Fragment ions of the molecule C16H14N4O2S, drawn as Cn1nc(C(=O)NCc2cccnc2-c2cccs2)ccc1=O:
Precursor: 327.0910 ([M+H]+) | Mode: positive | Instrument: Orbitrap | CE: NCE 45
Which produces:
MZ	130.0648	137.0343	147.0261	173.0295	174.0372
RA	9	2	3	8	100
label	-	C6H5N2O2+	-	C10H7NS+	C10H8NS+
